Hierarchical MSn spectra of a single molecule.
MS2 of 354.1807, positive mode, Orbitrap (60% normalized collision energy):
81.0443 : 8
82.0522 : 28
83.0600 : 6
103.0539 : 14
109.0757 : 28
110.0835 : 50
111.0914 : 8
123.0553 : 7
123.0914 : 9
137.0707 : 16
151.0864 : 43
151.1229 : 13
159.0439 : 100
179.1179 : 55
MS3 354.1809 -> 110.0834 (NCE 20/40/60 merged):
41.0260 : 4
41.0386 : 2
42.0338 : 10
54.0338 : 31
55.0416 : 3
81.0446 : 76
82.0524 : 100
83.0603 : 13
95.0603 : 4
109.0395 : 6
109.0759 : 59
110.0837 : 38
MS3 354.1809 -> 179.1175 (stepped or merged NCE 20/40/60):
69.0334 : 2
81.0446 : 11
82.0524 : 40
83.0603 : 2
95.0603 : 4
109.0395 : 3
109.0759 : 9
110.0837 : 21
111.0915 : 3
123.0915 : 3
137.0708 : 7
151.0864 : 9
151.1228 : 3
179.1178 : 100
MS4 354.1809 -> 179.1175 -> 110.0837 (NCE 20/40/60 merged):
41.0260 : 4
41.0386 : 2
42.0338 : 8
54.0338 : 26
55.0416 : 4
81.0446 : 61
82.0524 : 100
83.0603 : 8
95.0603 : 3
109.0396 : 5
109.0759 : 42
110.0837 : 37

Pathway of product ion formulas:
C20H24N3O3+ -(C14H14NO3)-> C6H10N2+
C20H24N3O3+ -(C10H9NO2)-> C10H15N2O+ -(C4H5O)-> C6H10N2+
ADDUCT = [M+H]+
FORMULA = C20H23N3O3
SMILES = CCn1ccnc1C1OCCCC1NC(=O)c1oc2ccccc2c1C
